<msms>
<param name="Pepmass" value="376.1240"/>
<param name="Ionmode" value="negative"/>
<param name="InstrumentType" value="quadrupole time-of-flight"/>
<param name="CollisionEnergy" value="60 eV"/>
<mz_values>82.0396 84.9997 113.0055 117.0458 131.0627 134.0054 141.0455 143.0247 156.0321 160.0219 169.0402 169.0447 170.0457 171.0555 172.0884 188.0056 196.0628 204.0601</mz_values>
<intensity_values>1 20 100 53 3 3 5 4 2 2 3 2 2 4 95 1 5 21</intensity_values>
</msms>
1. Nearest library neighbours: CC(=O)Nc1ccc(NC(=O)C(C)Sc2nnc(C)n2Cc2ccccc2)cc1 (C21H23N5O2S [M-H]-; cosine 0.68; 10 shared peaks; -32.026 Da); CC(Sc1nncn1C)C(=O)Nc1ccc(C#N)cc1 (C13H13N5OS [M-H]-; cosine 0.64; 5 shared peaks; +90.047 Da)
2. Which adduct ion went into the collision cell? [M-H]-
3. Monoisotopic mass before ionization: 377.1310
4. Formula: C20H19N5OS
5. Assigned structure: Cc1nnc(SC(C)C(=O)Nc2cccc(C#N)c2)n1Cc1ccccc1
